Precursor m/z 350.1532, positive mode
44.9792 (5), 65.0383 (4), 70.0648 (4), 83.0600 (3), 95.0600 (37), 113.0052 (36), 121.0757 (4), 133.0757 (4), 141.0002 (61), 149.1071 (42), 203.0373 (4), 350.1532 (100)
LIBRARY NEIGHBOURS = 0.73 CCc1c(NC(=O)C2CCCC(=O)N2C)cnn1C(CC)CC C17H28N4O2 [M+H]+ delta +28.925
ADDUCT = [M+H]+
CANDIDATE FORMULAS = C17H23N3O3S (-0.3 ppm), C15H25F2N3S2 (+0.4 ppm), C17H20F5NO (-1.7 ppm), C13H26ClF2NO5 (-2.4 ppm), C10H26ClFN5O3P (+3.8 ppm); 33 CHNOPSFCl formulas within 5 ppm
FORMULA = C17H23N3O3S
SMILES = CCOc1ccccc1S(=O)(=O)N1CCCC(c2cnn(C)c2)C1
INSTRUMENT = Orbitrap ID-X
COLLISION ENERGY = merged NCE 20/30/45/60
